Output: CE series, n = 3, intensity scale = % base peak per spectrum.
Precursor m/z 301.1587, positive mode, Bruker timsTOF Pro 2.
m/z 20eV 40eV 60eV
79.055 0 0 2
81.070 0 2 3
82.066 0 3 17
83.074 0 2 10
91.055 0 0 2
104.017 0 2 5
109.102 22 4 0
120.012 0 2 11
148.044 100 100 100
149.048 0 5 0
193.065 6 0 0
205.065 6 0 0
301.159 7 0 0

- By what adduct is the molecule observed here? [M+H]+
- Which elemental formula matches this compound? C14H24N2O3S
- Predicted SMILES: C(C(=O)NCC1(C2CC2)CCC1)N1CCS(=O)(=O)CC1
- Chemical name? N-[(1-cyclopropylcyclobutyl)methyl]-2-(1,1-dioxo-1lambda6-thiomorpholin-4-yl)acetamide
